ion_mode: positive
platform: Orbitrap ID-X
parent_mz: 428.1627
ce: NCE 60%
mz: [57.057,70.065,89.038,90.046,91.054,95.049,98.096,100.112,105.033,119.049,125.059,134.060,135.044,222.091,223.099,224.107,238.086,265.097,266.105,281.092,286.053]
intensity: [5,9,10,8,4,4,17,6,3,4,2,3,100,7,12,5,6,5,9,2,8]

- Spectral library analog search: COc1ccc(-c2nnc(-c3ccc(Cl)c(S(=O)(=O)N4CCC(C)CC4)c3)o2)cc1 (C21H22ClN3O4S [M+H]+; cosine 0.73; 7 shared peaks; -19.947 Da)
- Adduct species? [M+H]+
- Mass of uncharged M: 427.1566
- Candidate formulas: C23H26NO5P (+1.3 ppm), C22H25N3O4S (-2.7 ppm), C17H23ClFN7O3 (+4.5 ppm); 89 CHNOPSFCl formulas within 5 ppm
- MolecularFormula: C22H25N3O4S
- What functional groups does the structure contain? methoxy, sulfonamide, benzene ring
- Elucidated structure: c1cc(-c2nnc(-c3ccc(C)c(S(=O)(=O)N4CCCCCC4)c3)o2)ccc1OC
- Record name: 1-{5-[5-(4-METHOXYPHENYL)-1,3,4-OXADIAZOL-2-YL]-2-METHYLBENZENESULFONYL}AZEPANE
